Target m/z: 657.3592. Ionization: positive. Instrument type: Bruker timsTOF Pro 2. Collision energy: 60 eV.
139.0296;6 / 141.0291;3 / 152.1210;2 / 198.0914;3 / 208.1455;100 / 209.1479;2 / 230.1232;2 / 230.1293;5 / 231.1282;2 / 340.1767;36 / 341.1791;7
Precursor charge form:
[2M+Na]+
Which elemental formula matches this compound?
C16H23N5O2
Annotate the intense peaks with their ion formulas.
208.1455 C11H18N3O+
Does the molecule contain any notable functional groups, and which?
tertiary amine; piperidine
Structure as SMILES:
CCc1nnc(C2CCCN(Cc3nc(C4CC4)no3)C2C)o1
